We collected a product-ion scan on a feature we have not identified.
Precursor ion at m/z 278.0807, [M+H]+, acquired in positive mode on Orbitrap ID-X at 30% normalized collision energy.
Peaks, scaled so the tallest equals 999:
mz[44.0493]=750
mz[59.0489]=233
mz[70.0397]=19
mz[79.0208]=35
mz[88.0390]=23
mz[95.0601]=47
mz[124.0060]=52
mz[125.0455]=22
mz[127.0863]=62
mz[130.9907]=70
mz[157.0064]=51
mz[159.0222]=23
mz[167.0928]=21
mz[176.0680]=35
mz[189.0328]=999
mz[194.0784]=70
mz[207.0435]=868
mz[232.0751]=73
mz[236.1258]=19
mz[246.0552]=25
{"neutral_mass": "277.0732", "formula": "C9H15N3O5S", "rdbe": "4", "smiles": "COCCn1cc(S(=O)(=O)N(C)CC(=O)O)cn1"}
